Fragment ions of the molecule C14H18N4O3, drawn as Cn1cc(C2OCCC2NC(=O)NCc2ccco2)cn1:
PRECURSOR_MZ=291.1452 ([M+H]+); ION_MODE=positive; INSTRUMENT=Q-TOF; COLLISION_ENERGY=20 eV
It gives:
BEGIN PEAKS
81.0343 : 0.17 = C5H5O+
86.0612 : 0.03 = C4H8NO+
121.0767 : 0.02 = C7H9N2+
138.1031 : 0.10 = C7H12N3+
150.1033 : 0.11 = C8H12N3+
151.0873 : 0.08 = C8H11N2O+
168.1139 : 1.00 = C8H14N3O+
209.0935 : 0.05 = C10H13N2O3+
END PEAKS
